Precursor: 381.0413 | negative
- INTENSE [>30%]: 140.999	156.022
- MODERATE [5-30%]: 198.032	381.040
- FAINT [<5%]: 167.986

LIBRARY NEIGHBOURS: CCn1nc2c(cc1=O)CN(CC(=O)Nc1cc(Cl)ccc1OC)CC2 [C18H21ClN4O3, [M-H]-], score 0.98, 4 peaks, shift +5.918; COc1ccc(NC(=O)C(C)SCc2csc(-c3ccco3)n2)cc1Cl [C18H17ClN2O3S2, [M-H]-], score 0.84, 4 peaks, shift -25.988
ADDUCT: [M-H]-
CANDIDATE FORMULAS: C17H16Cl2N2O4 (-0.4 ppm), C8H18Cl2FN6O4P (-0.6 ppm), C16H15FN2O4S2 (+7.5 ppm), C11H7F5N6O4 (+9.6 ppm); 205 CHNOPSFCl formulas within 10 ppm
FORMULA: C17H16Cl2N2O4
FRAGMENTS: 198.032 C9H9ClNO2-, 156.022 C7H7ClNO-
SMILES: COc1ccc(NC(=O)CC(=O)Nc2ccc(OC)c(Cl)c2)cc1Cl
INSTRUMENT: Bruker timsTOF Pro 2
COLLISION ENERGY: stepped 20/40/60 eV
CCS: 217.4
